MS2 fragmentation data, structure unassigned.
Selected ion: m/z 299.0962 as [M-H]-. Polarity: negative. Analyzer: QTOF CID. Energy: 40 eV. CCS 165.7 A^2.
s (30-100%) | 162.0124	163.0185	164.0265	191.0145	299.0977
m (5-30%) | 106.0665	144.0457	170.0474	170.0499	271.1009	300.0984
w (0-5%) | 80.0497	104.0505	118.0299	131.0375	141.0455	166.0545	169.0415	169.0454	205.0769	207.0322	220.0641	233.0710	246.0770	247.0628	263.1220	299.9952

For [M-H]- the neutral molecule weighs 299.0962 + 1.0073 = 300.1035.
43 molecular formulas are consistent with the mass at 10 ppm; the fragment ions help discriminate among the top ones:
C17H17ClN2O +1.8 ppm, 92%
C16H17N2O2P +2.4 ppm, 92%
C15H16N4OS -3.4 ppm, 92%
C15H13FN4O2 +4.1 ppm, 92%
The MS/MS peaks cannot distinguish C17H17ClN2O from C16H17N2O2P. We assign C17H17ClN2O (+1.8 ppm error, RDBE 10).
The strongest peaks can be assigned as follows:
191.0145 C10H6ClNO-, loss of C7H10N
170.0474 C10H6N2O-, loss of C7H10Cl
164.0265 C9H7ClN-, loss of C8H9NO
162.0124 C9H5ClN-, loss of C8H11NO
106.0665 C7H8N-, loss of C10H8ClNO
Note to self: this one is C#CC1CCCN(C(=O)Cc2c[nH]c3cccc(Cl)c23)C1, C17H17ClN2O.
